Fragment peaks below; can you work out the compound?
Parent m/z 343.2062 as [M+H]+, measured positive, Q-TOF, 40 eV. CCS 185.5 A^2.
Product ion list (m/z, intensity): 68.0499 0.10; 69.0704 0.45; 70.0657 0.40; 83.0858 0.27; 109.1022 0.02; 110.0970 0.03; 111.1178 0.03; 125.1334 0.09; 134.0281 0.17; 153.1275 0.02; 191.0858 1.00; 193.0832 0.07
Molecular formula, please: C17H30N2O3S
SMILES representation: CC1(C)CCCC(CC(=O)N2CCC(S(=O)(=O)NC3CC3)C2)C1
